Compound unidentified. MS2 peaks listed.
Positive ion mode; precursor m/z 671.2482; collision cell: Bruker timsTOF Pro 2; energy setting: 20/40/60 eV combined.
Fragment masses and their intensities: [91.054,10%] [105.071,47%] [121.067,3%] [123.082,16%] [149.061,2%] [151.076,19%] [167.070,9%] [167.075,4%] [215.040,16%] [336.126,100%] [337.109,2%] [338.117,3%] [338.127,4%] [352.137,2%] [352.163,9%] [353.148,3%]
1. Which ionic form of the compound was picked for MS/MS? [2M+H]+
2. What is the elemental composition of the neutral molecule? C17H21NO4S
3. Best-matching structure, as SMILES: COc1cc(S(=O)(=O)NCCc2ccccc2)c(OC)cc1C
